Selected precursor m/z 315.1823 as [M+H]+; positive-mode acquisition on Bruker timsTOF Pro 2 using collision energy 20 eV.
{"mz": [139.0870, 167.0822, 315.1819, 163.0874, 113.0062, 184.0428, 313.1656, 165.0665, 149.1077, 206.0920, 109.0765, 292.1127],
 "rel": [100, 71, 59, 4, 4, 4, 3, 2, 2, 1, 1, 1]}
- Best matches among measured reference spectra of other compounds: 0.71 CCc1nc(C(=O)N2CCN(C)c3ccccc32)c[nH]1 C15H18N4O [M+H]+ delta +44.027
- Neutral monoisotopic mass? 314.1743
- Chemical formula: C17H22N4O2
- Which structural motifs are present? amide, urea, pyridine, pyrrolidine
- Molecule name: 1-cyclopropyl-3-{2-oxo-2-[2-(pyridin-3-yl)pyrrolidin-1-yl]ethyl}imidazolidin-2-one
- Structure, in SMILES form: O=C(CN1CCN(C2CC2)C1=O)N1CCCC1c1cccnc1
